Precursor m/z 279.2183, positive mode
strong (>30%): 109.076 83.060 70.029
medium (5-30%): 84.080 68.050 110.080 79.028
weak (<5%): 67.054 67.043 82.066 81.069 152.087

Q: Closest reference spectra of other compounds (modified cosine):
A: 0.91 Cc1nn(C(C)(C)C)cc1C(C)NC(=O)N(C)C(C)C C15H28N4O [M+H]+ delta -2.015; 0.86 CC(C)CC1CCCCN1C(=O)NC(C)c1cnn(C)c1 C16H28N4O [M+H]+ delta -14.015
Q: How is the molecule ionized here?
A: [M+H]+
Q: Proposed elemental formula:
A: C15H26N4O
Q: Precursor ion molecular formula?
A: C15H27N4O+
Q: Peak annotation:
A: 109.076 C6H9N2+, 83.060 C4H7N2+, 70.029 C3H4NO+
Q: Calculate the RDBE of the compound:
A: 5
Q: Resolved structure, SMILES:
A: CC(NC(=O)N1CCCC(C)(C)CC1)c1cnn(C)c1
Q: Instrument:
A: Bruker timsTOF Pro 2
Q: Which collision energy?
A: 60 eV
Q: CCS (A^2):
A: 176.2
